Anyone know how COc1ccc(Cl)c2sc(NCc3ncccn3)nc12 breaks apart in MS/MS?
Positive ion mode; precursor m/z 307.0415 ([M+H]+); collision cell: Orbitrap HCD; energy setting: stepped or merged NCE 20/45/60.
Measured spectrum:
> 94.052 33
> 108.055 87
> 127.018 50
> 184.970 38
> 184.993 192
> 185.977 120
> 187.993 81
> 212.988 120
> 213.996 48
> 274.991 83
> 292.018 94
> 307.041 1000
